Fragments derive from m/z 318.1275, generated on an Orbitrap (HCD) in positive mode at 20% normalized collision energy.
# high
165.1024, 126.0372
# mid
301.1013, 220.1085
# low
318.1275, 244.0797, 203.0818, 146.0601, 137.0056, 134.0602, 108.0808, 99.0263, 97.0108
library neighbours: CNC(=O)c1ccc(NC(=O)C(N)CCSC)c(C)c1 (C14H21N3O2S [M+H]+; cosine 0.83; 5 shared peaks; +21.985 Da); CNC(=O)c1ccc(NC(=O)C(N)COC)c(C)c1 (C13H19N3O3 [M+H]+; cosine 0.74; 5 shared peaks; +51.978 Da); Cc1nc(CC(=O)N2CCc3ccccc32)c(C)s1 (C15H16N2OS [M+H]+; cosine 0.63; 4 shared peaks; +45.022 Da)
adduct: [M+H]+
formula: C16H19N3O2S
fragments: 301.1013 C16H17N2O2S+; 220.1085 C11H14N3O2+; 165.1024 C9H13N2O+; 146.0601 C9H8NO+; 134.0602 C8H8NO+; 126.0372 C6H8NS+
neutral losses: H3N (ammonia) to 301.1013
smiles: CNC(=O)c1ccc(NC(=O)C(N)Cc2cccs2)c(C)c1
